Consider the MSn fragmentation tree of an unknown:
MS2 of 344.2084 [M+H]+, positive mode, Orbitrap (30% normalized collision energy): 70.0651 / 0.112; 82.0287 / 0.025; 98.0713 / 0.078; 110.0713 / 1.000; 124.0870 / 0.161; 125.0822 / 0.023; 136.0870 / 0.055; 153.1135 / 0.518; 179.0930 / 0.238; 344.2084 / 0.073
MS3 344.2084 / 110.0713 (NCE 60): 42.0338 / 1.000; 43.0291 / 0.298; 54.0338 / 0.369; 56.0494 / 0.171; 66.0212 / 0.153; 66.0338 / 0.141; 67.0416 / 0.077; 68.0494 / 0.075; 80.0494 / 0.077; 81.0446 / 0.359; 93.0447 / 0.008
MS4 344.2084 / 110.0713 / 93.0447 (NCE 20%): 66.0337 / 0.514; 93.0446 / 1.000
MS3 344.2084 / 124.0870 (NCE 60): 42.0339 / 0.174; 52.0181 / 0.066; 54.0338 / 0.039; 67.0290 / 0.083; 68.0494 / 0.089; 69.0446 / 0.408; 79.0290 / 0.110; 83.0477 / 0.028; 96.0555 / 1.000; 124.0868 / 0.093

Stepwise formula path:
C18H26N5O2+, minus C13H18N2O2 gives C5H8N3+, minus H3N gives C5H5N2+
C18H26N5O2+, minus C12H16N2O2 gives C6H10N3+
What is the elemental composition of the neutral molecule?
C18H25N5O2
Identify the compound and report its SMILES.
CCC(C)Oc1ccc(NC(=O)N2CCCn3nc(N)cc3C2)cc1
